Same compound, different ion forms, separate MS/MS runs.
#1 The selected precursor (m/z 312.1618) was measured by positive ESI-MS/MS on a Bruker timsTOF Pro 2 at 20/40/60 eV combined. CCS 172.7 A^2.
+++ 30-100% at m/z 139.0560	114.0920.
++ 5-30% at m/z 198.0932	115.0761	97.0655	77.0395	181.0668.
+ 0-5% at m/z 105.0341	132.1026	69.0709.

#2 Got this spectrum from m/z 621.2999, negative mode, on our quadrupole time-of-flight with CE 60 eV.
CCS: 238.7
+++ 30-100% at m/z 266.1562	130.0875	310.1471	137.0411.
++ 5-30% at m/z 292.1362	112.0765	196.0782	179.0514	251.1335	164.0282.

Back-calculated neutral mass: 311.1545 from 312.1618 as [M+H]+, 311.1536 from 621.2999 as [2M-H]-.
Q: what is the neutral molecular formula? C16H22FNO4. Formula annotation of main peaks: from the [2M-H]- precursor, 266.1562 C15H21FNO2-, 196.0782 C10H11FNO2-, 137.0411 C8H6FO-, 130.0875 C6H12NO2-, 112.0765 C6H10NO-. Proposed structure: OC(=O)CCC(C)(C)NC(=O)CCc1ccc(OC)c(F)c1.
